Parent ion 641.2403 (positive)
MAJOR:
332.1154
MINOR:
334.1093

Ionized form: [2M+Na]+
Candidate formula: C13H19N5O2S
Determine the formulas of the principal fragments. 332.1154 C13H19N5NaO2S+
Which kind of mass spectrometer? Bruker timsTOF Pro 2
CE: 20/40/60 eV combined
CCS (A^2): 250.3
